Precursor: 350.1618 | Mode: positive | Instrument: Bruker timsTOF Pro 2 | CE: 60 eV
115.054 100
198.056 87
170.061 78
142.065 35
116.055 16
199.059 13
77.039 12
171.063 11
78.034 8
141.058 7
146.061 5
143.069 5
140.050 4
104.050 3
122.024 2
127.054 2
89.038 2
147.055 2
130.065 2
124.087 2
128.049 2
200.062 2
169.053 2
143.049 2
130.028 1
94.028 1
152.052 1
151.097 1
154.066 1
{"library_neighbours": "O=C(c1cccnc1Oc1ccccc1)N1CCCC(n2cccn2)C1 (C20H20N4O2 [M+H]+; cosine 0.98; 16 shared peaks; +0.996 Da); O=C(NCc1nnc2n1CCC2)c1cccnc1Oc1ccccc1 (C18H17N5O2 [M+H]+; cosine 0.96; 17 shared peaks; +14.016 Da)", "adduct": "[M+H]+", "formula": "C19H19N5O2", "precursor_ion": "C19H20N5O2+", "fragments": "198.056 C12H8NO2+; 170.061 C11H8NO+; 146.061 C9H8NO+; 142.065 C10H8N+; 141.058 C10H7N+; 140.050 C10H6N+; 78.034 C5H4N+; 77.039 C6H5+", "smiles": "c1cccc(Oc2ncccc2C(=O)N2CCn3c(CC)nnc3C2)c1"}
